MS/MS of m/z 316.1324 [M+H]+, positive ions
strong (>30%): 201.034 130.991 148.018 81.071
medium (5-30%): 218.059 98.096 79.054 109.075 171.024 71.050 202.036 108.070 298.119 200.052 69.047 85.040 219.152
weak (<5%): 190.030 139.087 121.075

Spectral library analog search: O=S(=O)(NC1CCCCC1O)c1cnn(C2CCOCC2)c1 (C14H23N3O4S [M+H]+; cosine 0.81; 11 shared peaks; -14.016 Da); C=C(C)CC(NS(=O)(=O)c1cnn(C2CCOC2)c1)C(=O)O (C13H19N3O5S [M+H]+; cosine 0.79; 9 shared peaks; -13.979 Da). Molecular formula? C13H21N3O4S. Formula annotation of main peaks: 201.034 C7H9N2O3S+; 148.018 C3H6N3O2S+; 130.991 C3H3N2O2S+. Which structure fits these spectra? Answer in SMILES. O=S(=O)(NC1CCC(O)CC1)c1cnn(C2CCOC2)c1. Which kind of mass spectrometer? Bruker timsTOF Pro 2. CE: 40 eV. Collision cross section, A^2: 179.7.
